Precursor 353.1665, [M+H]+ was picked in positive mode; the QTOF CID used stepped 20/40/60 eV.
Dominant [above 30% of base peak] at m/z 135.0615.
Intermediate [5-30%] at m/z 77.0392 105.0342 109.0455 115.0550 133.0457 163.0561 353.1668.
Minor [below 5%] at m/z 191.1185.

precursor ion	C21H22FN2O2+
fragments	163.0561 C10H8FO+; 135.0615 C9H8F+; 133.0457 C9H6F+
formula	C21H21FN2O2
rdbe	12
groups	amide; benzene ring; piperazine; aryl fluoride
smiles	O=C(c1ccccc1)N1CCN(C(=O)C2(c3ccc(F)cc3)CC2)CC1
